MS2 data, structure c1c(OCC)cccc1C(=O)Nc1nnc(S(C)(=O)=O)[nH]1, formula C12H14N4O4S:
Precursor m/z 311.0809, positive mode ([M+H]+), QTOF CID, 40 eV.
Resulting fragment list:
Strong (above 30% of base peak)	149.061; 121.066
Medium (5-30%)	121.029; 77.040; 91.055; 93.034
Weak (below 5%)	93.071; 103.056
CCS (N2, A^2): 176.7
